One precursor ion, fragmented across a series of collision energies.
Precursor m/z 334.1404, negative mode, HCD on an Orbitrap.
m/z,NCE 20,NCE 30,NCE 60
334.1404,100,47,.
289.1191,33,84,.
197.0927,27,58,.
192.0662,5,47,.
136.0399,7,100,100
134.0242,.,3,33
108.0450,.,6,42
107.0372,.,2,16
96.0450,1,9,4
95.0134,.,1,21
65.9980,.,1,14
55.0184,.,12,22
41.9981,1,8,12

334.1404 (C16H20N3O5-) dominates at low energy and 136.0399 (C7H6NO2-) at high energy.
Adduct: [M-H]-. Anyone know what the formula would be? C16H21N3O5. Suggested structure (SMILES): CC(C(=O)Nc1ccc2c(c1)OCO2)N1CCCC(O)(C(N)=O)C1.
